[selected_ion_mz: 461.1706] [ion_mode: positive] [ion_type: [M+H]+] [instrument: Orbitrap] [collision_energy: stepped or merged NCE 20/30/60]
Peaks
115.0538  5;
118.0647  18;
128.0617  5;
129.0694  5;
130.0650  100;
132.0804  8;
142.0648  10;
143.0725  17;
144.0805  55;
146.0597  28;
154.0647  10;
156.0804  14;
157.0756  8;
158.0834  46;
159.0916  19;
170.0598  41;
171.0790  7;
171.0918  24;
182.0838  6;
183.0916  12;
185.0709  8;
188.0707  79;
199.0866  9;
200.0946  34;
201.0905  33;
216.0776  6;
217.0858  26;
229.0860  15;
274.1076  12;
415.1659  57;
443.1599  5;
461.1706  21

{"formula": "C26H24N2O6", "smiles": "Cc1c(OCC(=O)NC(Cc2c[nH]c3ccccc23)C(=O)O)ccc2c3c(c(=O)oc12)CCC3", "name": "EiM07-17170"}
